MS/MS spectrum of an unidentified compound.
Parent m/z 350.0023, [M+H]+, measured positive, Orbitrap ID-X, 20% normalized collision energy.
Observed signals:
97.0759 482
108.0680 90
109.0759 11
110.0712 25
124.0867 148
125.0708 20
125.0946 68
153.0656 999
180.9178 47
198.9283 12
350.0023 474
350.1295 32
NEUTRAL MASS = 348.9958
PRECURSOR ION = C11H13ClN3O4S2+
FRAGMENTS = 153.0656 C7H9N2O2+, 124.0867 C6H10N3+, 97.0759 C5H9N2+
FORMULA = C11H12ClN3O4S2
RDBE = 7
SMILES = Cc1c(C(NS(=O)(=O)c2ccc(Cl)s2)C(=O)O)cnn1C
